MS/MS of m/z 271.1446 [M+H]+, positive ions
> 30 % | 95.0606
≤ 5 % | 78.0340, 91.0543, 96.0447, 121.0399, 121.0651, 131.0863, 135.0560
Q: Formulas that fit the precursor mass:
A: C11H21F3N2S (-1.6 ppm), C16H18N2O2 (+1.8 ppm), C14H23O3P (-4.3 ppm); 20 CHNOPSFCl formulas within 10 ppm
Q: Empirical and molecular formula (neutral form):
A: C16H18N2O2
Q: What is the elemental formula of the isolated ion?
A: C16H19N2O2+
Q: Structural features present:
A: amide; benzene ring; pyridine
Q: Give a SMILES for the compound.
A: c1ccc(OCCCC(=O)Nc2ccncc2)c(C)c1
Q: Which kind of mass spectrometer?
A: Bruker timsTOF Pro 2
Q: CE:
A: 40 eV
Q: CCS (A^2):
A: 164.0
